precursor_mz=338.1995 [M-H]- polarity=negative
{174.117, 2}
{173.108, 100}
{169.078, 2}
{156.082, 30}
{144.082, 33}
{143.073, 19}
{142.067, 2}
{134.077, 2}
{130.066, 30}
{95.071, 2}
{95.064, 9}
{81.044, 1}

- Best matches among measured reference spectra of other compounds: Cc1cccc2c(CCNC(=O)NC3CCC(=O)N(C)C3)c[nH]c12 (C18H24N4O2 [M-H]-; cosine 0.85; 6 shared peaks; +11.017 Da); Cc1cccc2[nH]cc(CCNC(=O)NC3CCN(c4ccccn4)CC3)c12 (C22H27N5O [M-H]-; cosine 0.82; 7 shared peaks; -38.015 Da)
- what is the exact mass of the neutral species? 339.2059
- Based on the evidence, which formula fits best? C19H25N5O
- Suggested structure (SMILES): Cc1nn(C)cc1C(C)NC(=O)NCCc1c[nH]c2c(C)cccc12
- Compound: 1-[1-(1,3-dimethyl-1H-pyrazol-4-yl)ethyl]-3-[2-(7-methyl-1H-indol-3-yl)ethyl]urea
- MS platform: Bruker timsTOF Pro 2
- Energy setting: 60 eV
- Collision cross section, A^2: 178.9
